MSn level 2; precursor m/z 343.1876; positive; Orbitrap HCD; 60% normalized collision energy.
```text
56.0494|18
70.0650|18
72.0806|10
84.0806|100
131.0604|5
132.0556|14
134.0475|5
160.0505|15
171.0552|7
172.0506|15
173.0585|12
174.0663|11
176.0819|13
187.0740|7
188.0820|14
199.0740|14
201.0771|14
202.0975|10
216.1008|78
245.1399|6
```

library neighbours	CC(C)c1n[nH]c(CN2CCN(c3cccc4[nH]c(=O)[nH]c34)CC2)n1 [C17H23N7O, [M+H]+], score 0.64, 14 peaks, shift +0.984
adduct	[M+H]+
formula	C17H22N6O2
precursor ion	C17H23N6O2+
fragments	201.0771 C10H9N4O+, 199.0740 C11H9N3O+, 188.0820 C10H10N3O+, 172.0506 C9H6N3O+, 160.0505 C8H6N3O+, 84.0806 C5H10N+, 70.0650 C4H8N+, 56.0494 C3H6N+
smiles	o1nc(CC)nc1C(C)N1CCN(c2cccc3[nH]c(=O)[nH]c23)CC1
